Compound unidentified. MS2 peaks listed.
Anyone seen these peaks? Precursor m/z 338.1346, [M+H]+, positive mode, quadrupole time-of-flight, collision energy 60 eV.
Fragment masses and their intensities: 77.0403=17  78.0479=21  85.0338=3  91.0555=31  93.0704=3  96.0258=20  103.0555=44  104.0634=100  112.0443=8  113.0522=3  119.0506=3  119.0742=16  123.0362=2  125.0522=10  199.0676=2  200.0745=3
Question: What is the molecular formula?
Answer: C16H20FN3O2S
Question: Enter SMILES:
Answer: c1(NCc2ccc(CS(=O)(=O)NC(C)C)cc2)ncccc1F
